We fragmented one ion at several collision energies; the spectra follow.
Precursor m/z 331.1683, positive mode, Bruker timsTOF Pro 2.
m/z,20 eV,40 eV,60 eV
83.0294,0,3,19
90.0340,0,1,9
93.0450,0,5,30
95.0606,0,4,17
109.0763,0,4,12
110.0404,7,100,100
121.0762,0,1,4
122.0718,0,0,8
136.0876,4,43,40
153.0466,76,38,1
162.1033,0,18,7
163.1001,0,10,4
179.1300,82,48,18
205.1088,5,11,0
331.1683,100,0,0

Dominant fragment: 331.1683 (C16H20FN6O+) at low energy, 110.0404 (C6H5FN+) at high energy.
Which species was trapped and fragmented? [M+H]+. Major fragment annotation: 205.1088 C10H13N4O+, 153.0466 C7H6FN2O+, 110.0404 C6H5FN+, 109.0763 C6H9N2+, 95.0606 C5H7N2+, 93.0450 C5H5N2+. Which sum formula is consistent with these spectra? C16H19FN6O. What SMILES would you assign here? Cc1nccc(N2CCN(C(=O)NCc3ncccc3F)CC2)n1.
